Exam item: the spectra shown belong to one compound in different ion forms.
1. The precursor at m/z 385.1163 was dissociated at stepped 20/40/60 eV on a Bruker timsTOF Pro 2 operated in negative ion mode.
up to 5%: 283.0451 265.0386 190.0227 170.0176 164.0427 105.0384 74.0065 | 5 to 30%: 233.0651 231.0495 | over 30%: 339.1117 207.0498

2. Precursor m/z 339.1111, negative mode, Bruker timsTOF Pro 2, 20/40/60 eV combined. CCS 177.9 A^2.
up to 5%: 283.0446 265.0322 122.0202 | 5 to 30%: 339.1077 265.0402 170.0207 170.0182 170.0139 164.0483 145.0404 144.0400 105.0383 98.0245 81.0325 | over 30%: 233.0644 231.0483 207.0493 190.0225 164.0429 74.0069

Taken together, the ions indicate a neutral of 340.1181 from 385.1163 as [M+HCOO]-, 340.1184 from 339.1111 as [M-H]-.
Question: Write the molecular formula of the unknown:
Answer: C12H19F3N4O2S
Question: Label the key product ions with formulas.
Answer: from the [M-H]- precursor, 265.0402 C8H8F3N4OS-; 164.0429 C5H5F3N3-; 105.0383 C4H9OS-; 74.0069 C2H4NS-
Question: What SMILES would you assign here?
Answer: CC(C)(C)S(=O)CCNC(=O)Nc1cnn(CC(F)(F)F)c1
Question: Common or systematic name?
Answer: 3-[2-(2-methylpropane-2-sulfinyl)ethyl]-1-[1-(2,2,2-trifluoroethyl)-1H-pyrazol-4-yl]urea
